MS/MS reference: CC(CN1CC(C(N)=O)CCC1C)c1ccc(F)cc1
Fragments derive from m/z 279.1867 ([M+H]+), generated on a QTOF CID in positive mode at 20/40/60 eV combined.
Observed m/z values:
# abundant [>30%]
109.0451 [C7H6F+],279.1874 [C16H24FN2O+]
# less abundant [5-30%]
262.1606 [C16H21FNO+],137.0767 [C9H10F+],83.0292
# low abundance [<5%]
98.0966 [C6H12N+],234.1655 [C15H21FN+],126.0918 [C7H12NO+],143.1186 [C7H15N2O+]
CCS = 161.3
